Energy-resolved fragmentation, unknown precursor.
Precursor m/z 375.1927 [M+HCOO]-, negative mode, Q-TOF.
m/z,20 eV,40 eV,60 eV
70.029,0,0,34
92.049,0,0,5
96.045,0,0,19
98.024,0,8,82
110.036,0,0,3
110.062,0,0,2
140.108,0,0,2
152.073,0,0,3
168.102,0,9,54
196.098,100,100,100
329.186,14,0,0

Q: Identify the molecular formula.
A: C19H26N2O3
Q: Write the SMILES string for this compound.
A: CCc1ccccc1N1CC(C(=O)NC(C)C2CCCO2)CC1=O
